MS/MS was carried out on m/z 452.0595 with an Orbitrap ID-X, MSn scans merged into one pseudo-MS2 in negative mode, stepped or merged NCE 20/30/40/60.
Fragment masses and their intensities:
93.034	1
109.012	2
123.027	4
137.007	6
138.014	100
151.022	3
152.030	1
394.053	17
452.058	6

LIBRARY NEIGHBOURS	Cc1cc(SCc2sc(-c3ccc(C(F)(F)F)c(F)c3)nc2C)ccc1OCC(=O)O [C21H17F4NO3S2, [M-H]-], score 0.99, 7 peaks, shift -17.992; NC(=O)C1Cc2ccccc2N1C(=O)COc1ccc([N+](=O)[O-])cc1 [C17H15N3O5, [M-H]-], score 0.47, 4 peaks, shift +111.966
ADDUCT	[M-H]-
NEUTRAL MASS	453.0680
CANDIDATE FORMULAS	C17H19Cl2F2N3O5 (-0.5 ppm), C14H22ClF2NO9S (-0.9 ppm), C11H20Cl2F2N7O4P (+1.8 ppm), C21H18F3NO3S2 (-2.7 ppm), C20H20ClNO7S (+4.1 ppm); 172 CHNOPSFCl formulas within 5 ppm
FORMULA	C21H18F3NO3S2
CLASS	Benzenoids > Benzene and substituted derivatives > Phenoxyacetic acid derivatives
SMILES	Cc1cc(SCc2sc(-c3ccc(C(F)(F)F)cc3)nc2C)ccc1OCC(=O)O
